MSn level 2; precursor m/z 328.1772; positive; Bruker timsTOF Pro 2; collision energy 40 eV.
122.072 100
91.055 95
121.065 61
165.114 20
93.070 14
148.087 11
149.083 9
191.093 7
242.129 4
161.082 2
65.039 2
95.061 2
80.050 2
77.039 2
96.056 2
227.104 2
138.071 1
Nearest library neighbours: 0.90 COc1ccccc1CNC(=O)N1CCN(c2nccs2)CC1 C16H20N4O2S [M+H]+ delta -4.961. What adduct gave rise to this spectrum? [M+H]+. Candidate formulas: C17H21N5O2 (+1.2 ppm), C15H20F3N5 (+8.7 ppm), C15H31Cl2NO2 (-10.0 ppm); 30 CHNOPSFCl formulas within 10 ppm. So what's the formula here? C17H21N5O2. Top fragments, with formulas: 191.093 C9H11N4O+; 165.114 C8H13N4+; 149.083 C7H9N4+; 148.087 C8H10N3+; 122.072 C6H8N3+; 121.065 C8H9O+; 93.070 C7H9+; 91.055 C7H7+. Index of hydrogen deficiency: 10. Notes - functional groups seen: methoxy; urea; benzene ring; piperazine; pyrimidine. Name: N-[(2-methoxyphenyl)methyl]-4-(pyrimidin-2-yl)piperazine-1-carboxamide. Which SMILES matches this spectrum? COc1ccccc1CNC(=O)N1CCN(c2ncccn2)CC1.
